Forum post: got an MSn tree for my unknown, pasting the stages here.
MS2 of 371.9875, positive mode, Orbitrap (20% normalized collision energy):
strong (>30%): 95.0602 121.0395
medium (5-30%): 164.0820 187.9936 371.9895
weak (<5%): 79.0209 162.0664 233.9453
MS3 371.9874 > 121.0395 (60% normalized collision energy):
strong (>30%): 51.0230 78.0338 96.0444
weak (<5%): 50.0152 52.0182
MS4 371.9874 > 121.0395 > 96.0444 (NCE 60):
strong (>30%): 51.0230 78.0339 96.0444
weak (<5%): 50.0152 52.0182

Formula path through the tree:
C13H11ClN3O4S2+ -(C7H6ClNO3S2)-> C6H5N2O+
- which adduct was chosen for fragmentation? [M+H]+
- Molecular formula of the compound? C13H10ClN3O4S2
- What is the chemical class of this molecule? Carboxylic acids and derivatives / Amino acids, peptides, and analogues
- Which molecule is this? Lornoxicam
- Candidate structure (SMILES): S1(=O)(=O)c2cc(Cl)sc2C(O)=C(C(=O)Nc2ccccn2)N1C
